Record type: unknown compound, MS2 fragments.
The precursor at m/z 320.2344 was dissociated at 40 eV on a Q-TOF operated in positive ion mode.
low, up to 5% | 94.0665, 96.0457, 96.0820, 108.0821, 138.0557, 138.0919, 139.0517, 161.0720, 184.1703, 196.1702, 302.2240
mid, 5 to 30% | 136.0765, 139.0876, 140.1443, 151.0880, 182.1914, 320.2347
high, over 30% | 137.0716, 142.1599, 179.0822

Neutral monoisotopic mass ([M+H]+): 320.2344 - 1.0073 = 319.2271 Da
Of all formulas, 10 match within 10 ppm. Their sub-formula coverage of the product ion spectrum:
C15H30FN3O3 0.0 ppm, 31%
C18H29N3O2 +3.6 ppm, 95%
C13H30ClN7 +6.3 ppm, 91%
C11H26FN9O +8.4 ppm, 27%
The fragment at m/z 139.0876 argues against C13H30ClN7, since only C18H29N3O2 gives a fit, namely C7H11N2O+.
Final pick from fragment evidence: C18H29N3O2, at +3.6 ppm, RDBE 6.
Observed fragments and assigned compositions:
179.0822 C9H11N2O2+, loss of C9H19N
142.1599 C9H20N+, loss of C9H10N2O2
140.1443 C9H18N+, loss of C9H12N2O2
137.0716 C7H9N2O+, loss of C11H21NO
136.0765 C8H10NO+, loss of C10H20N2O
Putative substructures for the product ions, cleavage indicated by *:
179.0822 *C(=O)CCc1c(C)nc(=O)[nH]c1C
142.1599 *N1CCC(C(C)(C)C)CC1
140.1443 *N1CCC(C(C)(C)C)CC1
137.0716 *Cc1c(C)nc(=O)[nH]c1C
Answer: C18H29N3O2, Cc1nc(=O)[nH]c(C)c1CCC(=O)N1CCC(C(C)(C)C)CC1
Some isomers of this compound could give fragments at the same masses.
